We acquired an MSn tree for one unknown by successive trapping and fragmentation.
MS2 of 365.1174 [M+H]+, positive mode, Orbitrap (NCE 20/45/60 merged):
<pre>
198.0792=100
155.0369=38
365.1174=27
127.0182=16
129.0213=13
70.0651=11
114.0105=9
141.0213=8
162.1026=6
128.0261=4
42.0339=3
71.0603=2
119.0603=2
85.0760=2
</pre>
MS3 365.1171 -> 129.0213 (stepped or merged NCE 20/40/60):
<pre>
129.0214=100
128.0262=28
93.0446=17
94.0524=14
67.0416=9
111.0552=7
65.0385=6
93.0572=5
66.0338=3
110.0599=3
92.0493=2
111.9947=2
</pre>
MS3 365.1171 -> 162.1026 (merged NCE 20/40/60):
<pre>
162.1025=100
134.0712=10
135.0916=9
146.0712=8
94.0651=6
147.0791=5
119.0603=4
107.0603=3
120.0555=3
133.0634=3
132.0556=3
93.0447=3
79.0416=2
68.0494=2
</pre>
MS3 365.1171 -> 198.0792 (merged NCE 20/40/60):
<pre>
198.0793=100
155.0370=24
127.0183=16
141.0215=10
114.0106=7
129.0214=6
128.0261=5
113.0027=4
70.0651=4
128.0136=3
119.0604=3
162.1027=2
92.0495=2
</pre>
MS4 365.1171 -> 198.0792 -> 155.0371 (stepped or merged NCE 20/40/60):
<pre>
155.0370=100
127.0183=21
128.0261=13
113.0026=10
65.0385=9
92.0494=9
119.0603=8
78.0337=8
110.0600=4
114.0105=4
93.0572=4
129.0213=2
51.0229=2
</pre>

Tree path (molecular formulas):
C17H19ClFN4O2+ -(C12H13FN2O2)-> C5H6ClN2+
C17H19ClFN4O2+ -(C8H7ClFNO2)-> C9H12N3+
C17H19ClFN4O2+ -(C8H6FNO2)-> C9H13ClN3+ -(C2H5N)-> C7H8ClN2+
- What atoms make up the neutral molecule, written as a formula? C17H18ClFN4O2
- Any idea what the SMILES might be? c1(OC)ccc(NC(=O)N2CCN(c3ccncc3Cl)CC2)cc1F
